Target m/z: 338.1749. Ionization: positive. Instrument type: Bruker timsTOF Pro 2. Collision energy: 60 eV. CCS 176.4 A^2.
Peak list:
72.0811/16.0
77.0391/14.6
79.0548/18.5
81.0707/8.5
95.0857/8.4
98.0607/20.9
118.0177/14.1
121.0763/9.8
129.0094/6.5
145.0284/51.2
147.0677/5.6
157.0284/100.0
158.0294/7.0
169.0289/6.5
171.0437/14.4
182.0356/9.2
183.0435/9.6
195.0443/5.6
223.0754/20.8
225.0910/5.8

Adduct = [M+H]+
Formula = C16H24ClN5O
Smiles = Nc1ncnc(N2CCCC(CC(=O)N3CCCC3)CC2)c1Cl
